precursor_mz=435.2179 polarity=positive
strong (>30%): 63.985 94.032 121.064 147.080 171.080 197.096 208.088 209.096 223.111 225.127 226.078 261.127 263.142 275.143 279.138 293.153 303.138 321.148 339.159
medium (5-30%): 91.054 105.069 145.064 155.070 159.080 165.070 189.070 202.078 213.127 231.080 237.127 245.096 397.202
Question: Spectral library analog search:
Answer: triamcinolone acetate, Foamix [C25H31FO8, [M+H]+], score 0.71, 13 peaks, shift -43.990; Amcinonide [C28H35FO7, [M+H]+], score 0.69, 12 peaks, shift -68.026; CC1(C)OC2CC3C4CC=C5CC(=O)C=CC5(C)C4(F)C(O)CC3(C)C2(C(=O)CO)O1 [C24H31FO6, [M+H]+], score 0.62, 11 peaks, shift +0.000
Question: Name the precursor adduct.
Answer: [M+H]+
Question: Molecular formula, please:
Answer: C24H31FO6
Question: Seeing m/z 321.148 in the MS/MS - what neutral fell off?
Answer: C3H11FO3
Question: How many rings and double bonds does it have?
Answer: 9
Question: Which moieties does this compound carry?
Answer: ketone; alcohol; steroid-type tetracycle
Question: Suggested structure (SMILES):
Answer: CC1(C)OC2CC3C4CC(F)C5=CC(=O)C=CC5(C)C4C(O)CC3(C)C2(C(=O)CO)O1
Question: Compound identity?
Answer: flunisolide
Question: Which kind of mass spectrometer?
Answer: Orbitrap ID-X, MSn scans merged into one pseudo-MS2
Question: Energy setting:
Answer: merged NCE 15/20/40/60
